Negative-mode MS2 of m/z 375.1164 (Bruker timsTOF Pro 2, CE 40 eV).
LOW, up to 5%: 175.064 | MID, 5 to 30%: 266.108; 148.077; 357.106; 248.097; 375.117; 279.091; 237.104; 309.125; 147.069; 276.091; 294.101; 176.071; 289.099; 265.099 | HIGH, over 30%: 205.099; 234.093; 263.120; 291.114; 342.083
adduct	[M-H]-
candidate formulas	C19H18F2N2O4 (+0.6 ppm), C10H24N4O9S (-7.2 ppm), C19H19ClF2N4 (-7.9 ppm); 128 CHNOPSFCl formulas within 10 ppm
formula	C19H18F2N2O4
precursor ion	C19H17F2N2O4-
fragments	291.114 C18H15N2O2-; 263.120 C17H15N2O-; 205.099 C11H13N2O2-
groups	amide; benzene ring; pyridine
smiles	O=c1[nH]c2c(cc1C(=O)N(C)Cc1ccc3c(c1)OC(F)(F)O3)CCCC2
